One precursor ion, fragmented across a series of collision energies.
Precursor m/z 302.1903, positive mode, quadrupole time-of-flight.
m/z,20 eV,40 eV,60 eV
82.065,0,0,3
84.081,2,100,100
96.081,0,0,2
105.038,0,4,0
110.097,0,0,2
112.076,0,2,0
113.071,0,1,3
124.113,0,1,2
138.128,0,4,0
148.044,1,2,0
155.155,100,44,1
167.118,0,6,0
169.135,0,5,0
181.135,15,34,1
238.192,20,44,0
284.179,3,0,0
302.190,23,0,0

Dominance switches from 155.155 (C9H19N2+) to 84.081 (C5H10N+) across the collision energy range.
{"adduct": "[M+H]+", "fragments": "238.192 C13H24N3O+, 181.135 C10H17N2O+, 155.155 C9H19N2+, 84.081 C5H10N+", "formula": "C14H27N3O2S", "smiles": "N1(C(=O)NC(C)CS(C)=O)CCC(CN2CCCC2)C1", "name": "N-(1-methanesulfinylpropan-2-yl)-3-[(pyrrolidin-1-yl)methyl]pyrrolidine-1-carboxamide"}
